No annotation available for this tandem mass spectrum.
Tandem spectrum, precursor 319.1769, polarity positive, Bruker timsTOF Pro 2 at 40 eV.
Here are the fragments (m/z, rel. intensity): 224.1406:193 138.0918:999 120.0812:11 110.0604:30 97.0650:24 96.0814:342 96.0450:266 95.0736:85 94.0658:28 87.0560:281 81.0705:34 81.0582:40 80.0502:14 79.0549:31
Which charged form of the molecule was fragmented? [M+H]+. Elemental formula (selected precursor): C16H23N4O3+. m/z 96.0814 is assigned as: C6H10N+. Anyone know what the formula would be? C16H22N4O3. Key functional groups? urea; pyridine. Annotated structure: Cc1noc(C)c1CC(C)NC(=O)NCCOc1cccnc1.
